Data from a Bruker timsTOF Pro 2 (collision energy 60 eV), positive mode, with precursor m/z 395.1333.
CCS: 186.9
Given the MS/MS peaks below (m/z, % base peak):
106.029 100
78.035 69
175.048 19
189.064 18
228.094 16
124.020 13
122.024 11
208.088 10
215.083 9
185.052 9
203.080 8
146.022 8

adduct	[M+H]+
formula	C18H17F3N4O3
smiles	O=C(O)c1ccc(C(=O)N2CCCN(c3ccc(C(F)(F)F)cn3)CC2)cn1
